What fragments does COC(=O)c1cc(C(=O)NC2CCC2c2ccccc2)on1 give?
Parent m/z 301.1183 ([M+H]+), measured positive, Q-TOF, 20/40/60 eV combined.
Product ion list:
197.056, int 37 [C8H9N2O4+] / 131.087, int 999 [C10H11+] / 129.071, int 81 [C10H9+] / 128.063, int 45 [C10H8+] / 116.063, int 141 [C9H8+] / 115.055, int 149 [C9H7+] / 105.071, int 185 [C8H9+] / 103.055, int 81 [C8H7+] / 91.055, int 761 [C7H7+] / 79.056, int 24 [C6H7+] / 77.039, int 33 [C6H5+]
Ion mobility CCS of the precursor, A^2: 194.2
